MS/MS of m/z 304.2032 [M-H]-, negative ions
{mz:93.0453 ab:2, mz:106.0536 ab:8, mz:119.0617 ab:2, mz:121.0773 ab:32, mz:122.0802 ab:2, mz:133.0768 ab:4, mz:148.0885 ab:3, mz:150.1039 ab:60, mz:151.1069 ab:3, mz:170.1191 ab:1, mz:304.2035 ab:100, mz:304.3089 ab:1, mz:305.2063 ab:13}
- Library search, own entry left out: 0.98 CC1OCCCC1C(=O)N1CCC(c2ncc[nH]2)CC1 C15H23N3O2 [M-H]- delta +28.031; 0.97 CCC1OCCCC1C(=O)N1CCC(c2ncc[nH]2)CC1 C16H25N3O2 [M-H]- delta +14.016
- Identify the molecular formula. C17H27N3O2
- Assigned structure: CC(C)C1OCCCC1C(=O)N1CCC(c2ncc[nH]2)CC1
- Which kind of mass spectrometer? Bruker timsTOF Pro 2
- Which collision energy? stepped 20/40/60 eV
- Collision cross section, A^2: 181.8
